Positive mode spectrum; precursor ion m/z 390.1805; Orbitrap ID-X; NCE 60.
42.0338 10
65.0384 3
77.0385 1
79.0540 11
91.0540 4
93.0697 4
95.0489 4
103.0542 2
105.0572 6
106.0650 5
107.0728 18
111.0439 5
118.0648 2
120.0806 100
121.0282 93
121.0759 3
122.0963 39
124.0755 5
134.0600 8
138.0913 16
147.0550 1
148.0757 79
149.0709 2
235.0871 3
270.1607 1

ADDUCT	[M+H]+
CANDIDATE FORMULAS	C13H21F2N9O3 (-0.8 ppm), C16H33Cl2NO5 (-0.9 ppm), C18H32ClN3S2 (+1.6 ppm), C23H23N3O3 (-1.8 ppm), C14H30F2N3O3PS (+4.8 ppm); 46 CHNOPSFCl formulas within 5 ppm
FORMULA	C23H23N3O3
FRAGMENTS	148.0757 C9H10NO+, 122.0963 C8H12N+, 121.0282 C7H5O2+, 120.0806 C8H10N+, 107.0728 C7H9N+
SMILES	Cc1ccc(NC(=O)c2cccc(N(C)C)c2)cc1NC(=O)c1ccc(O)cc1
